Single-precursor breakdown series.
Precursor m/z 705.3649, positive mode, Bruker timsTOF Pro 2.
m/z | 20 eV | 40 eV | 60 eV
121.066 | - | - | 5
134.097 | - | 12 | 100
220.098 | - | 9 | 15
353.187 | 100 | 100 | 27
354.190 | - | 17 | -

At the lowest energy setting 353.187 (C21H25N2O3+) is the base peak; at the highest, 134.097 (C9H12N+) is.
- Give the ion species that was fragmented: [2M+H]+
- Which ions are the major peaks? 353.187 C21H25N2O3+, 220.098 C12H14NO3+, 134.097 C9H12N+
- MolecularFormula: C21H24N2O3
- 2D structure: N1(c2cccc(C)c2C)CC(C(=O)NCCc2cccc(O)c2)CC1=O
